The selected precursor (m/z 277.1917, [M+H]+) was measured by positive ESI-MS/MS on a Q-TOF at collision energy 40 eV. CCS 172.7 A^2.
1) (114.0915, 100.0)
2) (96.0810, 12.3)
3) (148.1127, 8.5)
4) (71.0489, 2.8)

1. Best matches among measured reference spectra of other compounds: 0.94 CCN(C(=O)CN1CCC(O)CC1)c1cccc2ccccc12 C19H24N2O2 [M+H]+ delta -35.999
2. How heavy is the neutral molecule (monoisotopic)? 276.1838
3. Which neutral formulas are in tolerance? C16H24N2O2 (+2.3 ppm), C14H29O3P (-3.6 ppm), C15H29ClO2 (-4.3 ppm), C11H25ClN6 (+5.4 ppm), C9H21FN8O (+7.9 ppm); 8 CHNOPSFCl formulas within 10 ppm
4. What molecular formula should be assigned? C16H24N2O2
5. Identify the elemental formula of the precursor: C16H25N2O2+
6. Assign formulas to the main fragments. 148.1127 C10H14N+; 114.0915 C6H12NO+; 96.0810 C6H10N+
7. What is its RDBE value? 6
8. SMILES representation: c1(C(C)C)cccc(NC(=O)CN2CCC(O)CC2)c1
9. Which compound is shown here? 2-(4-hydroxypiperidin-1-yl)-N-[3-(propan-2-yl)phenyl]acetamide
